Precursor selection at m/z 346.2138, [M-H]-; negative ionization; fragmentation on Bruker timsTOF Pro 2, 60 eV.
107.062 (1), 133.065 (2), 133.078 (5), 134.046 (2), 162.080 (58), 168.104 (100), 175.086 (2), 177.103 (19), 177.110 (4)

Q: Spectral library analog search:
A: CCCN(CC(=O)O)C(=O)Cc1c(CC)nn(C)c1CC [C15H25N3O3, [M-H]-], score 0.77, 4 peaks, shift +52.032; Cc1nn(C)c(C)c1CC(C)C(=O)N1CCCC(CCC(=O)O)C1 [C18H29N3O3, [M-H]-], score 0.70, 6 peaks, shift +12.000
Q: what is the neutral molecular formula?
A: C19H29N3O3
Q: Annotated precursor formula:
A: C19H28N3O3-
Q: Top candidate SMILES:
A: Cc1nn(C)c(C)c1CC(C)C(=O)N1C(C(=O)O)CC2CCCCC21
